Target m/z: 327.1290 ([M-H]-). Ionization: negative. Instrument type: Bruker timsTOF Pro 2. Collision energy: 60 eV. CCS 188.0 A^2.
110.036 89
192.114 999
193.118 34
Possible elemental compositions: C17H20N4OS (+1.5 ppm), C12H15F3N8 (-2.7 ppm), C15H30Cl2OS (-9.6 ppm); 49 CHNOPSFCl formulas within 10 ppm
Elemental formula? C17H20N4OS
Tentative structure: O=C(Nc1nc(-c2ccccc2)ns1)N1CC2CCCCC2C1
